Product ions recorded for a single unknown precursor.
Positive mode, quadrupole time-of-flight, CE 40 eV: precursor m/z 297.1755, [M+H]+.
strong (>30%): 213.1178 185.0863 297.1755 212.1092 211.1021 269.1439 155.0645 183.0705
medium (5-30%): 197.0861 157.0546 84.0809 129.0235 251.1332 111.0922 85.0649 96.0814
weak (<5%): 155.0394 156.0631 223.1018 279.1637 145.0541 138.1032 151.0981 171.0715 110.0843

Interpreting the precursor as [M+H]+ gives M = 297.1755 - 1.0073, i.e. 296.1682 Da.
20 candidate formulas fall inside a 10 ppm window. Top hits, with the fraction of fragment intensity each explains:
C14H30ClO2P +3.5 ppm, 84%
C14H24N4OS +3.9 ppm, 98%
C13H26ClFN2O2 +5.2 ppm, 84%
C12H26FN2O3P +5.8 ppm, 78%
C11H22F2N4O3 +7.5 ppm, 81%
C14H30ClO2P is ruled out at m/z 84.0809, a fragment that C14H24N4OS explains as C5H10N+.
On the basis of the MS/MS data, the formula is C14H24N4OS (+3.9 ppm; 5 rings and double bonds).
Fragment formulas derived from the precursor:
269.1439 C12H21N4OS+, loss of ethylene (C2H4)
251.1332 C12H19N4S+, loss of C2H6O
213.1178 C9H17N4S+, loss of C5H8O
211.1021 C9H15N4S+, loss of C5H10O
197.0861 C8H13N4S+, loss of C6H12O
185.0863 C7H13N4S+, loss of C7H12O
183.0705 C7H11N4S+, loss of C7H14O
157.0546 C5H9N4S+, loss of C9H16O
84.0809 C5H10N+, loss of C9H15N3OS; tetrahydropyridinium (piperidine type)
Spectrum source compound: CCSc1nnc(N2CCCCC2)n1CC1CCCO1, C14H24N4OS.
